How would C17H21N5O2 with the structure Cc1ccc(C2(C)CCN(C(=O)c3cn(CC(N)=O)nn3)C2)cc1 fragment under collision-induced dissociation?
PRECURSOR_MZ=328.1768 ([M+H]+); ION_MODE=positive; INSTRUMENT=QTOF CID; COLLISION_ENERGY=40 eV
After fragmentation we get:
strong: 174.128, 159.116, 105.071, 97.041, 131.086. medium: 144.094, 157.102, 125.035, 117.071, 176.144, 142.079, 145.101.
